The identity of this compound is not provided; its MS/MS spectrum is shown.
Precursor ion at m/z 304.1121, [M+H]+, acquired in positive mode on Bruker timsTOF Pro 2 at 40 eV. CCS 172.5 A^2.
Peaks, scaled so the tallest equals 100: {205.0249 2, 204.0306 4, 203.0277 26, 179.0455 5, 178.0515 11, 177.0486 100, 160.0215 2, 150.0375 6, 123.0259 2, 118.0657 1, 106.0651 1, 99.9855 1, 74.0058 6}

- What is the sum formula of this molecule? C15H17N3O2S
- Structure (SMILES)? c1cccc(-c2cc(NC(=O)NC3CCCOC3)sn2)c1
